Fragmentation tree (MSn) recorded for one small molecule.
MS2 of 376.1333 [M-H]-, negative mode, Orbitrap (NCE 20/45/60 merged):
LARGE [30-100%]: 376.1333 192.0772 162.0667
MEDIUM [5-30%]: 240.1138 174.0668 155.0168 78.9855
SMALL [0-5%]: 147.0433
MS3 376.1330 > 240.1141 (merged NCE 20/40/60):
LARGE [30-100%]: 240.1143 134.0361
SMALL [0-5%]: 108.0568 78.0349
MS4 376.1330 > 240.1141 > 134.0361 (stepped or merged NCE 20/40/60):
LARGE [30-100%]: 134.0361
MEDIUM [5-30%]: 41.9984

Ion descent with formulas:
C18H22N3O4S- -(C4H8O3S)-> C14H14N3O- -(C8H10)-> C6H4N3O-
Q: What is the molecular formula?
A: C18H23N3O4S
Q: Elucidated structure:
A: CCc1ccc(S(C)(=O)=O)cc1C(=O)Nc1cc(C2CCOCC2)[nH]n1
